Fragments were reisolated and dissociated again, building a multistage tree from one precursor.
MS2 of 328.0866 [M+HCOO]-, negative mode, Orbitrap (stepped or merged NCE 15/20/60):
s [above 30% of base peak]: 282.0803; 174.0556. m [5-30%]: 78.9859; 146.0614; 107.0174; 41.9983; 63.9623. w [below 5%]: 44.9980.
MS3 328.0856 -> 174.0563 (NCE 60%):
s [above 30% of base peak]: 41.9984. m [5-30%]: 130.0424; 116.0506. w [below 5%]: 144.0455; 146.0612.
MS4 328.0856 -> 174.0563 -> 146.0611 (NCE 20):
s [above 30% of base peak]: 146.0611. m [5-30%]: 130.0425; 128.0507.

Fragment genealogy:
C14H18NO6S- -(C4H10O4S)-> C10H8NO2- -(CO)-> C9H8NO-
Identify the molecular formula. C13H17NO4S. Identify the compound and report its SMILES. CC(C(=O)NC1c2ccccc2CC1O)S(C)(=O)=O.
